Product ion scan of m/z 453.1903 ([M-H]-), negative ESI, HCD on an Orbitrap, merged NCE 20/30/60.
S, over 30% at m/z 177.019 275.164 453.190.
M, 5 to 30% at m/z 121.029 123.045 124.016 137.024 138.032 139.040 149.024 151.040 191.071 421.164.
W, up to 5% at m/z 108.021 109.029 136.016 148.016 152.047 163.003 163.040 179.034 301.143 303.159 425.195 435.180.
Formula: C26H30O7
Class: Phenylpropanoids and polyketides > Flavonoids > Flavans
Smiles: c1c(O)ccc(C2Oc3c(CC(CC=C(C)C)C(=C)C)c(O)cc(OC)c3C(=O)C2O)c1O
Name: Kushenol I
